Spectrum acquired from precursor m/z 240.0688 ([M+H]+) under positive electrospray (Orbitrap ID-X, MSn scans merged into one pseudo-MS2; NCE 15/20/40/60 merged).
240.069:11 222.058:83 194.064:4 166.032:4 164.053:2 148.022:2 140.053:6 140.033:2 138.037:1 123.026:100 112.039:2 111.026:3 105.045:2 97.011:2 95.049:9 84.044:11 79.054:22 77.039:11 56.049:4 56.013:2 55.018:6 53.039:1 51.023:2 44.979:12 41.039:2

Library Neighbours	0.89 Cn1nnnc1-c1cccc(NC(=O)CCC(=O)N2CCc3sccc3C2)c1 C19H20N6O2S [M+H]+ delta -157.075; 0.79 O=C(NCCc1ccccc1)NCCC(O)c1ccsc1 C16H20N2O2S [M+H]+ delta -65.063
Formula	C11H13NO3S
Neutral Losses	H2O (water) to 222.058
Smiles	c12ccsc1CCN(C(=O)CCC(=O)O)C2
